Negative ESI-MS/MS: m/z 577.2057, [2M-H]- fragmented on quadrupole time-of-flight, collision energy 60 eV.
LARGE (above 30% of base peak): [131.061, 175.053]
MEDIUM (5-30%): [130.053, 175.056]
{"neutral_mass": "289.1063", "formula": "C14H15N3O4", "fragments": "131.061 C8H7N2-; 130.053 C5H8NO3-", "smiles": "O=C(O)C1COCCN1C(=O)Cn1ncc2ccccc21"}
